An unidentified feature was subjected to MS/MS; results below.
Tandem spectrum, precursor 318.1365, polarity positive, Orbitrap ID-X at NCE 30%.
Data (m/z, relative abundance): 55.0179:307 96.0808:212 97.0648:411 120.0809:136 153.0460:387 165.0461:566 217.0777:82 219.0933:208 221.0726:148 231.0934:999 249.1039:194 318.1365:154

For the [M+H]+ case the neutral comes to 318.1365 - 1.0073 = 317.1292 Da.
Formula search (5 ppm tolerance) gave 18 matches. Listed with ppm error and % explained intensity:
C15H16FN5O2 +1.3 ppm, 100%
C14H23NO5S -1.5 ppm, 100%
C8H24N5O4PS +1.8 ppm, 85%
C12H17F2N5O3 -2.3 ppm, 88%
Explained-intensity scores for C15H16FN5O2 and C14H23NO5S are indistinguishable; the molecular formula is C15H16FN5O2 (+1.3 ppm, RDBE 10).
Fragment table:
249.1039 C13H14FN2O2+, loss of C2H3N3
231.0934 C13H12FN2O+, loss of C2H5N3O
221.0726 C11H10FN2O2+, loss of C4H7N3
219.0933 C12H12FN2O+, loss of C3H5N3O
165.0461 C8H6FN2O+, loss of C7H11N3O
153.0460 C7H6FN2O+, loss of C8H11N3O
97.0648 C6H9O+, loss of C9H8FN5O
96.0808 C6H10N+, loss of C9H7FN4O2
55.0179 C3H3O+, loss of C12H14FN5O
It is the C15H16FN5O2 compound drawn as OC1(Cn2ccnn2)CCN(c2nc3c(F)cccc3o2)CC1.
